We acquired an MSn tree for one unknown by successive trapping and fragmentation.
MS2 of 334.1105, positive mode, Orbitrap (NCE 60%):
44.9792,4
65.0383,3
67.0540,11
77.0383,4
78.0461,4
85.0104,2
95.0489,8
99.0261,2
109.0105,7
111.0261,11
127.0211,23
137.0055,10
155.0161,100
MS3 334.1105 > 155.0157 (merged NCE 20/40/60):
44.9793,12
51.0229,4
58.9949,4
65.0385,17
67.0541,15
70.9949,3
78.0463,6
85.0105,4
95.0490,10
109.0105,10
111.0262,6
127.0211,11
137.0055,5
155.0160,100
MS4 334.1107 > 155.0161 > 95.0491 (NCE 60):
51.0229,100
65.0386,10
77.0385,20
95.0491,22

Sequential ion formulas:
C17H20NO4S+ -(C10H13NO2)-> C7H7O2S+ -(COS)-> C6H7O+
adduct	[M+H]+
formula	C17H19NO4S
smiles	CN(Cc1cc(C(=O)O)sc1C)CC1COc2ccccc2O1
